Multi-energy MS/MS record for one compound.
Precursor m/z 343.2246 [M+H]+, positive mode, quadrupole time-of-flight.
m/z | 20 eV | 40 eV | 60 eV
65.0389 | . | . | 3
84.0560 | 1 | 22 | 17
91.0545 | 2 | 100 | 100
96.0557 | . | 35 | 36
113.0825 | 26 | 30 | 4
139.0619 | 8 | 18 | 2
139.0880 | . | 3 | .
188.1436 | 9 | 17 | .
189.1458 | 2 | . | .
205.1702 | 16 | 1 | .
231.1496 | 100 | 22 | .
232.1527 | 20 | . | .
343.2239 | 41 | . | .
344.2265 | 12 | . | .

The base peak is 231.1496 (C14H19N2O+) when the collision energy is low and 91.0545 (C7H7+) when it is high.
fragments	231.1496 C14H19N2O+; 205.1702 C13H21N2+; 188.1436 C13H18N+; 139.0619 C5H7N4O+; 113.0825 C4H9N4+; 96.0557 C4H6N3+; 91.0545 C7H7+; 84.0560 C3H6N3+
formula	C18H26N6O
smiles	CC1CN(Cc2ccccc2)CCC1NC(=O)NCc1ncnn1C
